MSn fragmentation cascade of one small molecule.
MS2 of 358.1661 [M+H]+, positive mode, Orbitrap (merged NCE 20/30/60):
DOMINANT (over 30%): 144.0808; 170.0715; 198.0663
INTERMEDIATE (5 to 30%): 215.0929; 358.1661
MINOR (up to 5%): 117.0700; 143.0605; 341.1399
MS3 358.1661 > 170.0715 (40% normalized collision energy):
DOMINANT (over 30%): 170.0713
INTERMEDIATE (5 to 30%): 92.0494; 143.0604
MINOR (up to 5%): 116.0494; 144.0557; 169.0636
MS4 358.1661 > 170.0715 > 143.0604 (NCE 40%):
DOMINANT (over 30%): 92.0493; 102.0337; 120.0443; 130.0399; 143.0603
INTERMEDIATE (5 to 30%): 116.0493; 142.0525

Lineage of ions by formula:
C21H20N5O+ -(C11H12N2O)-> C10H8N3+ -(CHN)-> C9H7N2+
Neutral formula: C21H19N5O
Class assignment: Benzoic acids and derivatives
Give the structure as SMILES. c1cc(Nc2ncccn2)cc(C(=O)NCCc2c[nH]c3ccccc23)c1
